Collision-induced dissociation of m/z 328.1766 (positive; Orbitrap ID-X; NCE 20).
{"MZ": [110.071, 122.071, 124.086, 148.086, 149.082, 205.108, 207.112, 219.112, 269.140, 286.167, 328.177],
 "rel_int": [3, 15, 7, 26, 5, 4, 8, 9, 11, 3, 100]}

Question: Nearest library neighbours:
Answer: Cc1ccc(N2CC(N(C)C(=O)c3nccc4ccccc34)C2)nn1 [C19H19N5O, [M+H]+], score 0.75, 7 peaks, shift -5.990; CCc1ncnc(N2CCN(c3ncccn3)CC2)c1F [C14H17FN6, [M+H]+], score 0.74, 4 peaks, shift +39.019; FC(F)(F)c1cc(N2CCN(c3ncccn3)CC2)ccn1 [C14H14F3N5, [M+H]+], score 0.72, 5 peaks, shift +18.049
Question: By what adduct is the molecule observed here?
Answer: [M+H]+
Question: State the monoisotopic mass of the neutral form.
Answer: 327.1695
Question: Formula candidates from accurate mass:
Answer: C17H21N5O2 (-0.6 ppm), C17H29NOS2 (+0.8 ppm), C14H30FNO2S2 (-2.7 ppm), C16H25NO6 (+3.5 ppm), C11H27Cl2N7 (-3.6 ppm); 14 CHNOPSFCl formulas within 5 ppm
Question: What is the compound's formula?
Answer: C17H21N5O2
Question: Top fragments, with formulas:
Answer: 219.112 C12H15N2O2+, 207.112 C11H15N2O2+, 205.108 C10H13N4O+, 148.086 C8H10N3+, 124.086 C6H10N3+, 122.071 C6H8N3+, 110.071 C5H8N3+
Question: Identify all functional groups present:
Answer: amide
Question: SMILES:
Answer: Cc1ccc(N2CC(N(C)C(=O)c3noc4c3CCCC4)C2)nn1
